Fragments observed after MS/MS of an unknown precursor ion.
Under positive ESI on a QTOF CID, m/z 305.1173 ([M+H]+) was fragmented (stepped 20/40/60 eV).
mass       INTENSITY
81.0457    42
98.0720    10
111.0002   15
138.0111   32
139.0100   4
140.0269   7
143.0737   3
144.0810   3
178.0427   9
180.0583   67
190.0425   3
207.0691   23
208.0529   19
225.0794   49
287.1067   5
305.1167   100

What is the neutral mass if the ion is [M+H]+? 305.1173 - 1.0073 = 304.1100 Da.
Taking C15H17ClN4O from the 50 candidates at 10 ppm (+3.1 ppm error, RDBE 9).
Major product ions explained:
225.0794 C11H14ClN2O+, loss of C4H4N2
208.0529 C11H11ClNO+, loss of C4H7N3
207.0691 C11H12ClN2+, loss of C4H6N2O
180.0583 C10H11ClN+, loss of C5H7N3O
178.0427 C10H9ClN+, loss of C5H9N3O
138.0111 C7H5ClN+, loss of C8H13N3O
111.0002 C6H4Cl+, loss of C9H14N4O
98.0720 C4H8N3+, loss of C11H10ClNO
81.0457 C4H5N2+, loss of C11H13ClN2O
Putative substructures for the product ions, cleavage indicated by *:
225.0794 *NC(=O)C1CCN(c2ccccc2Cl)C1
208.0529 *C(=O)C1CCN(c2ccccc2Cl)C1
180.0583 *C1CCN(c2ccccc2Cl)C1
178.0427 *C1CCN(c2ccccc2Cl)C1
Record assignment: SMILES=O=C(NCc1c[nH]cn1)C1CCN(c2ccccc2Cl)C1; formula=C15H17ClN4O
